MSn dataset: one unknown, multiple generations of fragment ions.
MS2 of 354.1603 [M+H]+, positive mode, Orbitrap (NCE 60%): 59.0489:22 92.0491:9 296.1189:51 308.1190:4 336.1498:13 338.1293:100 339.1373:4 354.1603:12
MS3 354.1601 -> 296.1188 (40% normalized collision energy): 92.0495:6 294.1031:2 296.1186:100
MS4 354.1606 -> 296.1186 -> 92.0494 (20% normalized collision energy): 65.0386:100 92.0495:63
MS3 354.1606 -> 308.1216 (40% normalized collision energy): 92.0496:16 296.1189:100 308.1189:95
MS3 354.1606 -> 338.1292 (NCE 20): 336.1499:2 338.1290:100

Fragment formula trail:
C23H20N3O+ -(C3H6O)-> C20H14N3+
C23H20N3O+ -(H4N3)-> C23H16O+
C23H20N3O+ -(CH4)-> C22H16N3O+
What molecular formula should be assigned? C23H19N3O. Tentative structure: CC(C)(O)c1ccc2c(c1)ncn2-c1cccc(-c2ccccc2C#N)c1.
